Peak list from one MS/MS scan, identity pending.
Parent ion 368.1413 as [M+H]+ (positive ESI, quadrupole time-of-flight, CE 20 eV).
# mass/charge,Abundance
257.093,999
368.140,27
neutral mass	367.1332
precursor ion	C20H19FN3O3+
fragments	257.093 C14H13N2O3+
formula	C20H18FN3O3
rdbe	13
groups	amide; benzene ring; aryl fluoride
smiles	Cc1noc(C)c1CC(=O)Nc1cccc(C(=O)Nc2cccc(F)c2)c1
